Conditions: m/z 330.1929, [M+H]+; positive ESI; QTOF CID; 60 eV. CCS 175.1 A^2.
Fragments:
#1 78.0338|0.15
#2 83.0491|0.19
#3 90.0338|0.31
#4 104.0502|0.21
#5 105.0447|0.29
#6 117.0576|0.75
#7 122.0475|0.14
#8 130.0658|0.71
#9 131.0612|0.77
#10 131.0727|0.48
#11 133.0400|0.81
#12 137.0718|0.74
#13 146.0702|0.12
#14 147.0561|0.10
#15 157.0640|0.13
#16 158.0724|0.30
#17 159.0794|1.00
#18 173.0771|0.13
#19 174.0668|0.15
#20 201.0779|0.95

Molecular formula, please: C17H23N5O2
2D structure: c1cnc(-n2cccn2)cc1CNC(=O)N(CC)CC1CCOC1
